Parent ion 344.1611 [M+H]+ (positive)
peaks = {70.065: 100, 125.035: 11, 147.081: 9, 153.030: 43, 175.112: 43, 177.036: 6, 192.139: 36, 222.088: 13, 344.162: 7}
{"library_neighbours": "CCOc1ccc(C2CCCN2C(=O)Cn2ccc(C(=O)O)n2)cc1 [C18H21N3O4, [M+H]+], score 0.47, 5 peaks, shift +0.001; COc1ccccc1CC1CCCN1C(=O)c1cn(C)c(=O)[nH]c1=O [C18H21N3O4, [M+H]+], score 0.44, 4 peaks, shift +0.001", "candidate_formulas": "C18H21N3O4 (+1.8 ppm), C13H22ClN7O2 (+4.3 ppm), C14H27ClFNO5 (-6.9 ppm), C15H31ClFNS2 (-9.4 ppm); 50 CHNOPSFCl formulas within 10 ppm", "formula": "C18H21N3O4", "fragments": "222.088 C10H12N3O3+, 192.139 C12H18NO+, 175.112 C12H15O+, 153.030 C6H5N2O3+, 70.065 C4H8N+", "diagnostic_ions": "70.065 = pyrrolinium (proline/pyrrolidine immonium)", "smiles": "N1(C(=O)Cn2ccc(=O)[nH]c2=O)CCCC1c1ccc(OCC)cc1", "instrument": "Bruker timsTOF Pro 2", "collision_energy": "20 eV", "ccs": "178.2"}
